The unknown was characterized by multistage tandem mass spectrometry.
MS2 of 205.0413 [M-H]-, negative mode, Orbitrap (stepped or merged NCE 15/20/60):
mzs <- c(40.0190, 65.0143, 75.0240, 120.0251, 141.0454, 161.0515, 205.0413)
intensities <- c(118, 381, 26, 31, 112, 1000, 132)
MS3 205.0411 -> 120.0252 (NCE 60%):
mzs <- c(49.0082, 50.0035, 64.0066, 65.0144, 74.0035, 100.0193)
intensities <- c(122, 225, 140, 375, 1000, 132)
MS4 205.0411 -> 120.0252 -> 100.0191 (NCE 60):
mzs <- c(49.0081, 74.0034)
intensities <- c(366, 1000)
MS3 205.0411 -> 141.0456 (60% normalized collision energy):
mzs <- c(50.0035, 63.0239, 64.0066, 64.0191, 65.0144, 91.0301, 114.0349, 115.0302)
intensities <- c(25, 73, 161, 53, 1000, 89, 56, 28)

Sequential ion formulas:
C10H6FN2O2- -(CHFO2)-> C9H5N2-
FORMULA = C10H7FN2O2
SMILES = O=C(O)c1cc(-c2ccccc2F)n[nH]1
